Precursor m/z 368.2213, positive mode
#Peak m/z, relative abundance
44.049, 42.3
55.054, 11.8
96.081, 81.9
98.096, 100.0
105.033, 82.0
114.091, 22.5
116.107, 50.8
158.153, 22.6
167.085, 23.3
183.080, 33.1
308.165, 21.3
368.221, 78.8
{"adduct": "[M+H]+", "formula": "C23H29NO3", "precursor_ion": "C23H30NO3+", "fragments": "116.107 C6H14NO+, 98.096 C6H12N+, 96.081 C6H10N+", "class": "Benzenoids > Benzene and substituted derivatives > Diphenylmethanes", "name": "Propiverine", "smiles": "CCCOC(C(=O)OC1CCN(C)CC1)(c1ccccc1)c1ccccc1", "instrument": "Orbitrap ID-X", "collision_energy": "NCE 20/45/60 merged"}
